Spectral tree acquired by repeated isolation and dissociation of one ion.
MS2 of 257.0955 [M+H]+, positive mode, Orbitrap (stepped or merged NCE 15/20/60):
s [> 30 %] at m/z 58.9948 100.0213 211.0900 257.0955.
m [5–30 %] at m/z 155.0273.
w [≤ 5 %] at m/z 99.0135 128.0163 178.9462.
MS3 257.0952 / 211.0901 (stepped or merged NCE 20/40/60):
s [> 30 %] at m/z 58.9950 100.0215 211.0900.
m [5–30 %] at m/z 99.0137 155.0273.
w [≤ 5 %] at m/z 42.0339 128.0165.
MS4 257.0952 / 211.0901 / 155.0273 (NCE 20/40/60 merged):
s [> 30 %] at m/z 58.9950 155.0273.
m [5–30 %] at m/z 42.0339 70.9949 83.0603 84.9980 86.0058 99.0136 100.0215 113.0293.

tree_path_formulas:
C11H17N2O3S+, minus CH2O2 gives C10H15N2OS+, minus C4H8 gives C6H7N2OS+
- Identify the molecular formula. C11H16N2O3S
- Give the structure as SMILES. Cc1ncc(C(=O)NC(CC(C)C)C(=O)O)s1
